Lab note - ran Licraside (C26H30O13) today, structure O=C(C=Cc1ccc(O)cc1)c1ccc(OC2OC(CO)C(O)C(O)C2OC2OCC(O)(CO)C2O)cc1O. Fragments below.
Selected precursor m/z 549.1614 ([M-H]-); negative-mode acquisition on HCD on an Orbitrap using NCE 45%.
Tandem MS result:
high (over 30%): 255.0652. mid (5 to 30%): 119.0496, 135.0080, 153.0185. low (up to 5%): 109.0289.
